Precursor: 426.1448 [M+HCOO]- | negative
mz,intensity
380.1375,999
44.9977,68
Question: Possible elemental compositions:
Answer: C19H19F4N3O (+0.5 ppm), C14H17F2N9O2 (-1.9 ppm), C9H26ClFN7O4P (+2.5 ppm); 49 CHNOPSFCl formulas within 5 ppm
Question: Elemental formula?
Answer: C19H19F4N3O
Question: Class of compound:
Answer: Organoheterocyclic compounds > Pyridines and derivatives > Phenylpyridines
Question: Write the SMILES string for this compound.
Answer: O=C(NC1CCN(CC(F)(F)F)CC1)c1ccc(-c2cccc(F)c2)nc1
Question: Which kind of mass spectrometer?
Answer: Orbitrap ID-X
Question: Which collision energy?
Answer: NCE 20
